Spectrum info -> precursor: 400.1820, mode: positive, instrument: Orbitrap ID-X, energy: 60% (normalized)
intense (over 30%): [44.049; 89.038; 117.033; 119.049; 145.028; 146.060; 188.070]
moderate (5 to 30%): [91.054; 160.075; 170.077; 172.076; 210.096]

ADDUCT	[M+H]+
FORMULA	C22H23F2N3O2
SMILES	CN1CC(C(=O)N2CCCN(c3ccc(F)c(F)c3)CC2)c2ccccc2C1=O
NAME	4-[4-(3,4-difluorophenyl)-1,4-diazepane-1-carbonyl]-2-methyl-1,2,3,4-tetrahydroisoquinolin-1-one
